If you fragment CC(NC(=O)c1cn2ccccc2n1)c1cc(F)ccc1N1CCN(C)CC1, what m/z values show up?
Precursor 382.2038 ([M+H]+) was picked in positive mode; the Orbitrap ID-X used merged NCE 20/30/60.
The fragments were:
#m/z  intensity  annotation
382.204  0.24  C21H25FN5O+
221.145  1.00  C13H18FN2+
206.122  0.08  C12H15FN2+
188.082  0.28  C10H10N3O+
178.103  0.19  C11H13FN+
164.087  0.02  C10H11FN+
163.079  0.07  C10H10FN+
163.050  0.24
162.071  0.06  C10H9FN+
150.071  0.09  C9H9FN+
149.064  0.05  C9H8FN+
148.056  0.04  C9H7FN+
136.056  0.07  C8H7FN+
70.065  0.51  C4H8N+
42.034  0.07  C2H4N+
